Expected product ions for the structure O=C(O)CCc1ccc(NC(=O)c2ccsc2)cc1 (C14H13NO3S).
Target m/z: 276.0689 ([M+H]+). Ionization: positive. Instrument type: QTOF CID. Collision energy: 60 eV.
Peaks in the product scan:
dominant [> 30 %]: [110.991 [C5H3OS+]]
intermediate [5–30 %]: [91.054 [C7H7+] / 82.996 [C4H3S+]]
minor [≤ 5 %]: [117.058 [C8H7N+] / 77.039 [C6H5+]]
